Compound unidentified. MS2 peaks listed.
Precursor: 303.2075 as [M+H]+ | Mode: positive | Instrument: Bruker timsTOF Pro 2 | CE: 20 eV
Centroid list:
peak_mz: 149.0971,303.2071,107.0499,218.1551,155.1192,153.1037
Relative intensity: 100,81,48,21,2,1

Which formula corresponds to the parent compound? C18H26N2O2. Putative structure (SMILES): CC(C)Oc1ccccc1CN1CCCC1C(=O)NC1CC1.
